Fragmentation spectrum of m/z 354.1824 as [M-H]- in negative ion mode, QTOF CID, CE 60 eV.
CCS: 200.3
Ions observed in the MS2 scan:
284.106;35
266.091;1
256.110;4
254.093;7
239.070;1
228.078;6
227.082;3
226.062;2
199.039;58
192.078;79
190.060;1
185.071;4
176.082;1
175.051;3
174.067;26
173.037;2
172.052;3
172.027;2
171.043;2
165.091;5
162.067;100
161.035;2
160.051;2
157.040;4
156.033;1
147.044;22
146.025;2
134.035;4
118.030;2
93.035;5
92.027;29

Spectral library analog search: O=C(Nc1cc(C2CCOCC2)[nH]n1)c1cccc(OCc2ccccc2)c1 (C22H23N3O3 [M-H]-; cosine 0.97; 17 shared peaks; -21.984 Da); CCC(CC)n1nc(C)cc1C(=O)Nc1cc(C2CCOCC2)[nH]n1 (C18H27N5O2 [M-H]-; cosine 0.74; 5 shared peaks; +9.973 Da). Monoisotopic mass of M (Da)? 355.1896. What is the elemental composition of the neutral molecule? C20H25N3O3. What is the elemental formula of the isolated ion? C20H24N3O3-. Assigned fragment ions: 284.106 C15H14N3O3-, 192.078 C9H10N3O2-, 162.067 C8H8N3O-. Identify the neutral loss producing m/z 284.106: C5H10. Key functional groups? amide; benzene ring; pyrazole; prenyl. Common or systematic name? 3-[(3-methylbut-2-en-1-yl)oxy]-N-[5-(oxan-4-yl)-1H-pyrazol-3-yl]benzamide. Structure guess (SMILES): CC(C)=CCOc1cccc(C(=O)Nc2cc(C3CCOCC3)[nH]n2)c1.
